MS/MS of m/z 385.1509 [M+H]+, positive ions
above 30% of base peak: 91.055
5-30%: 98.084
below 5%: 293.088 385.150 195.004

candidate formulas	C17H22F2N4O2S (+1.2 ppm), C17H19F3N4O3 (+7.0 ppm), C18H21N6O2P (-7.1 ppm), C13H24F4O8 (+7.5 ppm), C19H25FO5S (+7.7 ppm); 120 CHNOPSFCl formulas within 10 ppm
formula	C17H22F2N4O2S
fragments	98.084 C5H10N2+; 91.055 C7H7+
diagnostic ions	91.055 = benzyl/tropylium
groups	tertiary amine; sulfonamide; benzene ring; pyrazole
smiles	O=S(=O)(c1cnn(CC(F)F)c1)N1CCCN(Cc2ccccc2)CC1
instrument	Bruker timsTOF Pro 2
collision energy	40 eV
ccs	186.0
